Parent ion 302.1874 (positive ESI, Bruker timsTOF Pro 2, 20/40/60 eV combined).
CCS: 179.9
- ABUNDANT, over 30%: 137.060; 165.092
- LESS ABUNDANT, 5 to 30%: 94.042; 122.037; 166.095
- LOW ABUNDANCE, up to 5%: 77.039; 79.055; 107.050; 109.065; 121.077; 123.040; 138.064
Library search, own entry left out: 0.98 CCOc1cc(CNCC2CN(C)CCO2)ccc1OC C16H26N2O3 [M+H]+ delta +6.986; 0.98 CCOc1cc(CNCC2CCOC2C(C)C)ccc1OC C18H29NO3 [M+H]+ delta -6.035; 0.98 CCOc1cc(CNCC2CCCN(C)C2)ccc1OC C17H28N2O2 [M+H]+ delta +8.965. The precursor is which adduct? [M+H]+. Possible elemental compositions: C15H28NO3P (-1.8 ppm), C9H25ClFN7O (+2.7 ppm), C8H25FN7O2P (+3.3 ppm), C17H23N3O2 (+3.6 ppm); 17 CHNOPSFCl formulas within 10 ppm. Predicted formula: C17H23N3O2. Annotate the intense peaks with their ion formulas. 165.092 C10H13O2+; 137.060 C8H9O2+; 121.077 C7H9N2+. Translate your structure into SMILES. CCOc1cc(CNC2CCCc3cn[nH]c32)ccc1OC.
